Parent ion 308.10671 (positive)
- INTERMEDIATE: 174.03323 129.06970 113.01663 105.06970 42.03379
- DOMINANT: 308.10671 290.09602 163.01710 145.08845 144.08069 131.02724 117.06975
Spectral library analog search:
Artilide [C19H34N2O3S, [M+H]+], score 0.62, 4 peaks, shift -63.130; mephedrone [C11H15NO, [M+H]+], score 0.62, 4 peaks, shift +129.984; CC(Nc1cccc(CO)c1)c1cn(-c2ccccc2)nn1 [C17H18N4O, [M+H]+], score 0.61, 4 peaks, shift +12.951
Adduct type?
[M+H]+
Formula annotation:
C14H17N3O3S
Annotate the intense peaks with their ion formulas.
290.09602 C14H16N3O2S+; 145.08845 C10H11N+; 144.08069 C10H10N+; 117.06975 C9H9+; 42.03379 C2H4N+
Structural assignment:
Cn1cnc(S(=O)(=O)NCC2Cc3ccccc3CO2)c1
MS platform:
Orbitrap ID-X, MSn scans merged into one pseudo-MS2
Energy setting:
stepped or merged NCE 20/30/40/60
